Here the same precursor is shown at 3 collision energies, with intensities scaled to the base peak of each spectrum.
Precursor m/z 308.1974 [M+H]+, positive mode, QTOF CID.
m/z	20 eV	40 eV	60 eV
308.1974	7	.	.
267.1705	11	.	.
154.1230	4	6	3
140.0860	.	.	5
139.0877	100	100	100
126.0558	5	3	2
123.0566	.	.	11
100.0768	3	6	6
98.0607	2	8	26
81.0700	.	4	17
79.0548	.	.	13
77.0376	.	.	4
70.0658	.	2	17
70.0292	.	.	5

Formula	C16H25N3O3
Smiles	Cc1noc(C)c1N(C)CC(=O)N1CCOC2CCCCC21
